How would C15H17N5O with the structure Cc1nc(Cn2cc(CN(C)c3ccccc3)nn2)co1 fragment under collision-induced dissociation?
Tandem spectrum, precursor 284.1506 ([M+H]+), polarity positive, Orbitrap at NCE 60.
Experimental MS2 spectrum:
- 30-100%: 68.0496
- 5-30%: 41.0388 / 55.0544 / 96.0447 / 144.0815
- 0-5%: 42.0340 / 53.0388 / 67.0544
